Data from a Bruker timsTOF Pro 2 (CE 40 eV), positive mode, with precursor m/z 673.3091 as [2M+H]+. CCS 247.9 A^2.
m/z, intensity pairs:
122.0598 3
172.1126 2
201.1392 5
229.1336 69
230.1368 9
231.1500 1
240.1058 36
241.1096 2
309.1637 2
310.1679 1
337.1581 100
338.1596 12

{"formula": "C17H24N2O3S", "name": "1-cyclopropyl-3-({3-[(propane-2-sulfonyl)methyl]phenyl}amino)pyrrolidin-2-one", "smiles": "CC(C)S(=O)(=O)Cc1cccc(NC2CCN(C3CC3)C2=O)c1"}
